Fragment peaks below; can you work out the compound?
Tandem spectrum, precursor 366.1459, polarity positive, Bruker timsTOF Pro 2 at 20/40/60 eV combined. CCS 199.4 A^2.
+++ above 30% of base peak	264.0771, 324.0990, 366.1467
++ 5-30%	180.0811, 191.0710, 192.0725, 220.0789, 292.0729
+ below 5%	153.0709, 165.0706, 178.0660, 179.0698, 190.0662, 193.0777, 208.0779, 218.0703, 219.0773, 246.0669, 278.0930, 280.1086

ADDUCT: [M+H]+
FORMULA: C20H19N3O4
GROUPS: carboxylic acid; ester; methoxy; benzene ring; pyridine; pyrazole
SMILES: COC(=O)c1ccc(C=Cc2cc(C(=O)O)c3cnn(C(C)C)c3n2)cc1
